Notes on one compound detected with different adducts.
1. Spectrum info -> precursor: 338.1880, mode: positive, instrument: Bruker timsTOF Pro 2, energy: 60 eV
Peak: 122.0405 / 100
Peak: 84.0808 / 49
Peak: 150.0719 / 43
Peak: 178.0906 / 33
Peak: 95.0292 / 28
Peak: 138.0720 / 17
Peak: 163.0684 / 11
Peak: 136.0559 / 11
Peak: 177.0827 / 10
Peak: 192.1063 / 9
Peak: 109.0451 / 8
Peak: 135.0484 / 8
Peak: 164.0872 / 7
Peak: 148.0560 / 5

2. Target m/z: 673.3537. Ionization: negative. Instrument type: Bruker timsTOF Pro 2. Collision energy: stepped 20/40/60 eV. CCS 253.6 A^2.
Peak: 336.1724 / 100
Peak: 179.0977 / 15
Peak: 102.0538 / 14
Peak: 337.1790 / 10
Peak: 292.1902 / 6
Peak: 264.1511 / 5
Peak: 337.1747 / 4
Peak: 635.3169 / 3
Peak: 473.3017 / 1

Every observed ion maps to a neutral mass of 337.1807 from 338.1880 as [M+H]+, 337.1805 from 673.3537 as [2M-H]-.
What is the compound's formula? C17H24FN3O3. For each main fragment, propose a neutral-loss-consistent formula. from the [M+H]+ precursor, 178.0906 C10H11FN2+, 150.0719 C9H9FN+, 122.0405 C7H5FN+, 95.0292 C6H4F+, 84.0808 C5H10N+. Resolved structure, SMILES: C(C)(C(=O)O)N(C)C(=O)C(C)N1CCN(c2ccc(F)cc2)CC1.
